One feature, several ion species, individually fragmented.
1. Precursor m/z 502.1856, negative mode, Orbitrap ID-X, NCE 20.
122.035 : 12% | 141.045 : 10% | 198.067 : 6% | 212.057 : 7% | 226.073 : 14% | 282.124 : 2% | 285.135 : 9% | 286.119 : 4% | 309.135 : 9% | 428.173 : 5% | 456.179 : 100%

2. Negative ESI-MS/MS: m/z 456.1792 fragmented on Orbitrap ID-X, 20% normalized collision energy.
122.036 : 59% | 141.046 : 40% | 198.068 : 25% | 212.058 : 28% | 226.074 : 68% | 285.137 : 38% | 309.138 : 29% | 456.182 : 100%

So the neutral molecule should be 457.1874 from 502.1856 as [M+HCOO]-, 457.1865 from 456.1792 as [M-H]-.
FORMULA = C24H23N7O3
FRAGMENTS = from the [M-H]- precursor, 226.074 C11H8N5O-; 212.058 C10H6N5O-; 141.046 C9H5N2-
SMILES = O=C(Cn1cnc2c(nnn2-c2ccccc2)c1=O)NCc1ccccc1CN1CCCC1=O
